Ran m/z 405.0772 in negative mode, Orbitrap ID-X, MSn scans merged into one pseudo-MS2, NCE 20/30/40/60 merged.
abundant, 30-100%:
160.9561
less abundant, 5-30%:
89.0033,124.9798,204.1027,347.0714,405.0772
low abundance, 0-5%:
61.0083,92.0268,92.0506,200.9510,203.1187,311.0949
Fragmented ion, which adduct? [M-H]-. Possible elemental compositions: C20H20Cl2N2O3 (-1.5 ppm), C16H15FN6O4S (-3.6 ppm), C9H15ClF4N10S (+4.5 ppm); 114 CHNOPSFCl formulas within 5 ppm. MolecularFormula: C20H20Cl2N2O3. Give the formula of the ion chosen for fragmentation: C20H19Cl2N2O3-. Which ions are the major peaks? 347.0714 C18H17Cl2N2O-; 203.1187 C12H15N2O-; 160.9561 C6H3Cl2O-; 124.9798 C6H2ClO-; 89.0033 C6HO-. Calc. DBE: 11. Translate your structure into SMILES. C1CCCN(C(=O)c2ccc(NC(=O)COc3ccc(Cl)cc3Cl)cc2)C1. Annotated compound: 2-(2,4-dichlorophenoxy)-N-[4-(1-piperidinylcarbonyl)phenyl]acetamide.
